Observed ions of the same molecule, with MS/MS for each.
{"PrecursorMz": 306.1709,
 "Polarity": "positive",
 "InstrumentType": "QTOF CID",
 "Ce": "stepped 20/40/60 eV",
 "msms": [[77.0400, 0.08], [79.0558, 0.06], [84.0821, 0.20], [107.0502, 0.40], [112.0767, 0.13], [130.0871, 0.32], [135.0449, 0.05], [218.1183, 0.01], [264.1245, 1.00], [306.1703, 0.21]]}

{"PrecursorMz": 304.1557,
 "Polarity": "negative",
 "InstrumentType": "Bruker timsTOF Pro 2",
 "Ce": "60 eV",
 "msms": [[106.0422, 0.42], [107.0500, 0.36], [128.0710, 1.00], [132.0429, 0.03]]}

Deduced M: 305.1636 from 306.1709 as [M+H]+; 305.1630 from 304.1557 as [M-H]-.
Q: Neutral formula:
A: C17H23NO4
Q: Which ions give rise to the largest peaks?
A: from the [M+H]+ precursor, 264.1245 C14H18NO4+; 130.0871 C6H12NO2+; 112.0767 C6H10NO+; 107.0502 C7H7O+; 84.0821 C5H10N+
Q: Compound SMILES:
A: CC(C)Oc1ccccc1CC(=O)N1CCC(C)(C(=O)O)C1
